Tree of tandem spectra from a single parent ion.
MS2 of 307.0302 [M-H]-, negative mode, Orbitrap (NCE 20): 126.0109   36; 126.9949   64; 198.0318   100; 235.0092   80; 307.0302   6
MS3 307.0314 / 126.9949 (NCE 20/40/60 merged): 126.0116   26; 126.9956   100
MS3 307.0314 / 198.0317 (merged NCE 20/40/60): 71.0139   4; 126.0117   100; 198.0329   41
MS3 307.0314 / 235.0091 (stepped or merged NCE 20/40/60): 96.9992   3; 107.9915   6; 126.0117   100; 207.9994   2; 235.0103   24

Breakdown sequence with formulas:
C14H12ClN2O2S-, minus C8H8N2OS gives C6H4ClO-
C14H12ClN2O2S-, minus C5H3NS gives C9H9ClNO2-
Elemental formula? C14H13ClN2O2S. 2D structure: CC(Oc1ccc(Cl)cc1)C(=O)NN=Cc1ccsc1.
